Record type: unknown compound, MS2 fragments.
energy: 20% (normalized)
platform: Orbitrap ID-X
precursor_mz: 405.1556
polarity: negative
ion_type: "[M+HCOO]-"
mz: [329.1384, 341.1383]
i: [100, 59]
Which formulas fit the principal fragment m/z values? 341.1383 C20H21O5-; 329.1384 C19H21O5-. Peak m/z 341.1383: C20H21O5-. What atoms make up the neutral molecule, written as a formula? C20H24O6. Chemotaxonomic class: 2-arylbenzofuran flavonoids. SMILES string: COc1cc(C2Oc3c(OC)cc(CCCO)cc3C2CO)ccc1O. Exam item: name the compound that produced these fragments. Dihydrodehydrodiconiferyl alcohol.
